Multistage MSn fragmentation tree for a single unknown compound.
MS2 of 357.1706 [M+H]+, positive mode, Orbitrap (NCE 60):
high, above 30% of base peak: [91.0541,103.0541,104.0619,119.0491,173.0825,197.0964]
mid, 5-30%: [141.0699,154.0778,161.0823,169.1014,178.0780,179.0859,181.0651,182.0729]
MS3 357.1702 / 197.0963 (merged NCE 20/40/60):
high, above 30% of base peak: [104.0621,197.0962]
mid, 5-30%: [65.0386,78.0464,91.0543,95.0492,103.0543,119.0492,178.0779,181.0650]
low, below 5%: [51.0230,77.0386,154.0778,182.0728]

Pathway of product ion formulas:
C22H21N4O+, minus C8H8N4 gives C14H13O+
{"formula": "C22H20N4O", "smiles": "Nc1ccc2ncnc(NCCc3ccc(Oc4ccccc4)cc3)c2c1"}
